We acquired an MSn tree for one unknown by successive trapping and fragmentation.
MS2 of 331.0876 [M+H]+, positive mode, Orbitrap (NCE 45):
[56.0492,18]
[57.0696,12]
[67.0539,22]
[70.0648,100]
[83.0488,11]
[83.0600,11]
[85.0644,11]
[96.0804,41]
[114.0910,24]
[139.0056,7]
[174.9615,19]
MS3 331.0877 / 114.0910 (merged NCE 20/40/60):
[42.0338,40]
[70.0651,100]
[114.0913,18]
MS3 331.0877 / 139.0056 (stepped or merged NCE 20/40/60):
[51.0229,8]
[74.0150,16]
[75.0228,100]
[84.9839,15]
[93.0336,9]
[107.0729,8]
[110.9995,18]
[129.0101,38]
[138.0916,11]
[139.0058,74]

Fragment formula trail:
C14H20ClN2O3S+, minus C8H8ClNO2S gives C6H12NO+
1. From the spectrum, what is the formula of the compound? C14H19ClN2O3S
2. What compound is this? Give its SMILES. O=S(=O)(NC1CN(C2CCOCC2)C1)c1ccccc1Cl
